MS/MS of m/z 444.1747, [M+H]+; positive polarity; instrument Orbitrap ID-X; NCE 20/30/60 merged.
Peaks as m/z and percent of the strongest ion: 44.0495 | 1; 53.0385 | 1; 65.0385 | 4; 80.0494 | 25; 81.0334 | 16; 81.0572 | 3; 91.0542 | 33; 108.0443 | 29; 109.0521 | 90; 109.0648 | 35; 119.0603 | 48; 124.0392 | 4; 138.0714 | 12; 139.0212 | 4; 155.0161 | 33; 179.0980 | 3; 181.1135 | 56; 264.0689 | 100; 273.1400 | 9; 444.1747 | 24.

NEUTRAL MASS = 443.1679
FRAGMENTS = 264.0689 C13H14NO3S+, 181.1135 C10H14FN2+, 155.0161 C7H7O2S+, 119.0603 C7H7N2+, 109.0521 C6H7NO+, 108.0443 C6H6NO+, 91.0542 C7H7+, 80.0494 C5H6N+
FORMULA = C23H26FN3O3S
GROUPS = tertiary amine; aniline nitrogen; sulfonamide; benzene ring; piperazine; furan; aryl fluoride
SMILES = Cc1ccc(S(=O)(=O)NCC(c2ccco2)N2CCN(c3ccccc3F)CC2)cc1
